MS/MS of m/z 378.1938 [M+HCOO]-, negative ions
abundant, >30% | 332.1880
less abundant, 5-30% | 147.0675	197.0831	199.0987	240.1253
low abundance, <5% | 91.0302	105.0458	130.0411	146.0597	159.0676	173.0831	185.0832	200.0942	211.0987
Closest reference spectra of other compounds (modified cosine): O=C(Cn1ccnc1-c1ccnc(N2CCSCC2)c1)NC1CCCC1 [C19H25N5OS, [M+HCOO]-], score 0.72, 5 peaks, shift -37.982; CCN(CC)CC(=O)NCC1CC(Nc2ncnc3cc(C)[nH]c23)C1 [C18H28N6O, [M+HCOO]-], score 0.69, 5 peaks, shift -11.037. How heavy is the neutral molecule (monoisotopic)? 333.1953. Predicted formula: C20H23N5. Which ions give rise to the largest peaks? 332.1880 C20H22N5-, 240.1253 C13H14N5-, 199.0987 C11H11N4-, 197.0831 C11H9N4-, 173.0831 C9H9N4-, 159.0676 C8H7N4-, 147.0675 C7H7N4-. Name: 2-benzyl-5-{6-methyl-5H-pyrrolo[3,2-d]pyrimidin-4-yl}-octahydropyrrolo[3,4-c]pyrrole. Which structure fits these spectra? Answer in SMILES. Cc1cc2ncnc(N3CC4CN(Cc5ccccc5)CC4C3)c2[nH]1. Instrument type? Orbitrap ID-X, MSn scans merged into one pseudo-MS2. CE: merged NCE 15/20/40/60.
